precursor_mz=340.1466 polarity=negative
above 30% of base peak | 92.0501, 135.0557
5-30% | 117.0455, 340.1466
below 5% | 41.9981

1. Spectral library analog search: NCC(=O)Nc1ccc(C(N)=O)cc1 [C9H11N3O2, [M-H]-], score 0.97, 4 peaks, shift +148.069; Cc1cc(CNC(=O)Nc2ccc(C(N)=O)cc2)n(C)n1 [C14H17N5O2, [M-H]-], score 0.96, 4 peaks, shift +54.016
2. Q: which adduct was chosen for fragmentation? [M-H]-
3. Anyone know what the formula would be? C19H20FN3O2
4. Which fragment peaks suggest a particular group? 41.9981 = cyanate
5. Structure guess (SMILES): NC(=O)c1ccc(NC(=O)N2CCCC2Cc2ccc(F)cc2)cc1
6. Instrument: Orbitrap ID-X
7. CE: NCE 15/20/60 merged
